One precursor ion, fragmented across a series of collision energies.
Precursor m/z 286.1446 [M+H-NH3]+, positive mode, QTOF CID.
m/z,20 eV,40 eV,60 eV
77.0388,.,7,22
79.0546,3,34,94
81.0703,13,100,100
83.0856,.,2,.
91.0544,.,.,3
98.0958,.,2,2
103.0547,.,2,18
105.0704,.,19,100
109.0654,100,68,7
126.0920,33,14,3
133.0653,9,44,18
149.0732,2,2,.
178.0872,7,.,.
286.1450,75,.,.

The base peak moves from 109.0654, C7H9O+, at the lowest energy to 105.0704, C8H9+, at the highest.
1. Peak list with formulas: 133.0653 C9H9O+; 126.0920 C7H12NO+; 109.0654 C7H9O+; 105.0704 C8H9+; 103.0547 C8H7+; 81.0703 C6H9+; 79.0546 C6H7+; 77.0388 C6H5+
2. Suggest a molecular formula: C17H22N2O3
3. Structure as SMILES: NC(=O)C1CCCCC1NC(=O)C1CCOc2ccccc21
4. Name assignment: N-(2-carbamoylcyclohexyl)-3,4-dihydro-2H-1-benzopyran-4-carboxamide
